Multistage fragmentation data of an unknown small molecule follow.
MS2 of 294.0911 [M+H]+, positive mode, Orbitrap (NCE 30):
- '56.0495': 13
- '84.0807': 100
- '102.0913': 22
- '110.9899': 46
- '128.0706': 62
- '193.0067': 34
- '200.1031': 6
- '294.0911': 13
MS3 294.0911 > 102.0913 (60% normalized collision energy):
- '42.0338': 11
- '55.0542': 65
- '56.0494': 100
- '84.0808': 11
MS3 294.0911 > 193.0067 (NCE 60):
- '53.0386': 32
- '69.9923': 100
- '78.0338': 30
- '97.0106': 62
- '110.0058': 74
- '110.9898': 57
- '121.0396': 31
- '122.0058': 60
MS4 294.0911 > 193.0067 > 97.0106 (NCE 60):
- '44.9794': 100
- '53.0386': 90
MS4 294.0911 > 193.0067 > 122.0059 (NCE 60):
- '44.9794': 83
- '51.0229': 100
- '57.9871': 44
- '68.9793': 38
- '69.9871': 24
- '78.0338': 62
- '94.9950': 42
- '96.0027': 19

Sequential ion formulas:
C13H16N3O3S+ -(C8H4N2O2S)-> C5H12NO+
C13H16N3O3S+ -(C5H11NO)-> C8H5N2O2S+ -(C2HNO2)-> C6H4NS+
{"formula": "C13H15N3O3S", "smiles": "O=C(Nc1cc(-c2cccs2)on1)N1CCC(O)CC1", "name": "4-hydroxy-N-[5-(thiophen-2-yl)-1,2-oxazol-3-yl]piperidine-1-carboxamide"}
